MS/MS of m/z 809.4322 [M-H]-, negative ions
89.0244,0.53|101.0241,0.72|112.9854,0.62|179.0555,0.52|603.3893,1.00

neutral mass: 810.4402
formula: C42H66O15
fragments: 603.3893 C35H55O8-, 179.0555 C6H11O6-, 101.0241 C4H5O3-, 89.0244 C3H5O3-
rdbe: 10
class: Prenol lipids / Terpene glycosides
smiles: CC1CCC2(C(=O)OC3OC(CO)C(O)C(O)C3O)CCC3(C(=O)O)C(=CCC4C5(C)CCC(OC6OC(CO)C(O)C(O)C6O)C(C)(C)C5CCC43C)C2C1C
reported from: Tetraena coccinea, Tetraena gaetula and others
instrument: Orbitrap ID-X
collision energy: NCE 20%
